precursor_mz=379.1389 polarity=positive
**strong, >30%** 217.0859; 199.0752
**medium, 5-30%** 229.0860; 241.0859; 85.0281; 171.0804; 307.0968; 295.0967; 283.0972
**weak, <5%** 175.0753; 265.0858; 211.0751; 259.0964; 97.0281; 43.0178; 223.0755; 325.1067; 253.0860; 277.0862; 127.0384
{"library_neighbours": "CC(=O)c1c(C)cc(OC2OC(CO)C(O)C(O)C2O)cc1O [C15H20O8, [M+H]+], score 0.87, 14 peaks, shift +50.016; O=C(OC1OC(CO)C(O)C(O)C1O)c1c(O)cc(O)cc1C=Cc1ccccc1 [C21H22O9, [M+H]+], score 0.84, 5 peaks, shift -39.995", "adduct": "[M+H]+", "neutral_mass": "378.1315", "candidate_formulas": "C19H22O8 (+0.4 ppm), C13H20F6N4S (+0.9 ppm), C14H25F3O6S (-2.0 ppm), C13H23F4N2O4P (-4.1 ppm); 64 CHNOPSFCl formulas within 5 ppm", "formula": "C19H22O8", "fragments": "307.0968 C19H15O4+, 295.0967 C18H15O4+, 241.0859 C15H13O3+, 229.0860 C14H13O3+, 217.0859 C13H13O3+, 199.0752 C13H11O2+, 171.0804 C12H11O+, 85.0281 C4H5O2+", "neutral_losses": "C6H10O5 (an anhydrohexose) to 217.0859, C6H12O6 (a hexose) to 199.0752", "rdbe": "9", "class": "Organic oxygen compounds > Organooxygen compounds > Carbohydrates and carbohydrate conjugates", "smiles": "O=C(C)c1c(C)cc2cccc(O)c2c1OC1OC(CO)C(O)C(O)C1O", "instrument": "Orbitrap ID-X", "collision_energy": "NCE 30%"}
